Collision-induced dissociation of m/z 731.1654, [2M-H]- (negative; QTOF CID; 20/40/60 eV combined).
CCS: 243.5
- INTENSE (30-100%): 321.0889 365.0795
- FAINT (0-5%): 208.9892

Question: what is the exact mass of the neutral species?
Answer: 366.0861
Question: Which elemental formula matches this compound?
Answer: C14H17F3N2O4S
Question: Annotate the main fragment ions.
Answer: 321.0889 C13H16F3N2O2S-
Question: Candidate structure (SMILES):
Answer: CC(C(=O)O)N1CCN(S(=O)(=O)c2cccc(C(F)(F)F)c2)CC1
